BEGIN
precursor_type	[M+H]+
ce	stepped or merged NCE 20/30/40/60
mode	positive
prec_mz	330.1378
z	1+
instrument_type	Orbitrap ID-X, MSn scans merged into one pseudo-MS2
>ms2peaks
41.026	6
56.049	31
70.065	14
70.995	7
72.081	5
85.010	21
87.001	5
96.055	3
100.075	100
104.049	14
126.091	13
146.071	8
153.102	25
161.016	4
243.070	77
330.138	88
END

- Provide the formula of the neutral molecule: C16H19N5OS
- Diagnostic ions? 100.075 = methylene-morpholinium
- Which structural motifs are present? tertiary amine, benzene ring, morpholine
- Molecular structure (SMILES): c1ccc(-c2nnc3sc(CCCN4CCOCC4)nn23)cc1
